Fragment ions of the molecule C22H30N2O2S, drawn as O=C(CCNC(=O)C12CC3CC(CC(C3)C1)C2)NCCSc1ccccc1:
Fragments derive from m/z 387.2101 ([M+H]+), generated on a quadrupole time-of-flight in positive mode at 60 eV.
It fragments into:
strong (>30%): 135.117 [C10H15+]
medium (5-30%): 79.054 [C6H7+] 93.070 [C7H9+] 107.086 [C8H11+]
weak (<5%): 77.039 [C6H5+] 109.011 [C6H5S+] 137.042 [C8H9S+]
Collision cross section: 202.1
